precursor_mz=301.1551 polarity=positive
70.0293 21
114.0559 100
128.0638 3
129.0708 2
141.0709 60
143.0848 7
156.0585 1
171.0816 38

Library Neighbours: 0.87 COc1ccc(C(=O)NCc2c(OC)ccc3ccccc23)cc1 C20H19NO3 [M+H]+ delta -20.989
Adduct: [M+H]+
Formula: C17H20N2O3
Fragments: 171.0816 C12H11O+; 141.0709 C11H9+; 114.0559 C5H8NO2+
Groups: methoxy; urea; benzene ring; morpholine
Smiles: COc1ccc2ccccc2c1CNC(=O)N1CCOCC1
Instrument: Bruker timsTOF Pro 2
Collision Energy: 40 eV
Ccs: 170.2
